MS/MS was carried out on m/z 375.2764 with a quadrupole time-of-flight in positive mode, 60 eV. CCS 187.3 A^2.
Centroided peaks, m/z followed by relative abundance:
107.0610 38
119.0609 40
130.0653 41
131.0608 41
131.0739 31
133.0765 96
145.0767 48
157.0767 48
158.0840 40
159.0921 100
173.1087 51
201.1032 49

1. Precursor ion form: [M+H]+
2. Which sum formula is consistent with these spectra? C21H34N4O2
3. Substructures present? amide, methoxy, tertiary amine, pyrrolidine, pyrazole
4. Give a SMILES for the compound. COCCn1nccc1C12CCC(C1)C2C(=O)NCC(C)(C)N1CCCC1
